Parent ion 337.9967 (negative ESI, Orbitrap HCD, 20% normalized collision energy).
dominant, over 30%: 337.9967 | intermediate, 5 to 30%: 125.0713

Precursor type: [M-H]-
What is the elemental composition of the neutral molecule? C13H14BrN3OS
Annotation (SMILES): CC(C)CC(=O)Nc1nc(-c2ccc(Br)cc2)ns1
